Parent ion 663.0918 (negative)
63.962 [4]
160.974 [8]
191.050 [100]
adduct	[2M-H]-
formula	C12H16N2O5S2
precursor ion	C24H31N4O10S4-
fragments	160.974 C5H5O2S2-; 63.962 O2S-
groups	carboxylic acid; amide; sulfonamide; pyrrolidine; thiophene
smiles	C(NS(=O)(=O)c1ccc(CC(=O)O)s1)C(=O)N1CCCC1
instrument	Bruker timsTOF Pro 2
collision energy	60 eV
ccs	234.4
